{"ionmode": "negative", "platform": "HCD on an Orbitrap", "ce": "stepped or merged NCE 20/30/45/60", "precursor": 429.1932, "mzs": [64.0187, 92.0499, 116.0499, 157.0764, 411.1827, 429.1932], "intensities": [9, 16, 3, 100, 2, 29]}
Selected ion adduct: [M-H]-. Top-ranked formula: C25H26N4O3. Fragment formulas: 157.0764 C10H9N2-, 64.0187 C4H2N-. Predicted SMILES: c1ccccc1C1C(=C(O)c2cnn(-c3ccccc3)c2C)C(=O)C(=O)N1CCN(C)C.
